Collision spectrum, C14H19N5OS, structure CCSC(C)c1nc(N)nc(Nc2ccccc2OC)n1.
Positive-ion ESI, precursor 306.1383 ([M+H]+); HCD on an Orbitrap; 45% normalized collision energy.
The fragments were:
strong (>30%): 244.1194 214.1089 245.1272
medium (5-30%): 212.0932 124.0743 71.0603 149.0709 306.1385 229.0961 174.0663 125.0820 216.1246 159.0666
weak (<5%): 226.1089 231.1117 122.0599 246.1349 230.1037 228.0883
